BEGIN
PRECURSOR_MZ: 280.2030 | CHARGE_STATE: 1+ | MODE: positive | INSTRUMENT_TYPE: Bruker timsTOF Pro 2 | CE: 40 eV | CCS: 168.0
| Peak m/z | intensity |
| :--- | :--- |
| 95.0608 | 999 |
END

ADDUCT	[M+H]+
NEUTRAL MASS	279.1947
FORMULA	C15H25N3O2
SMILES	CCOC(=O)C1(C(C)C)CCN(Cc2cnn(C)c2)C1
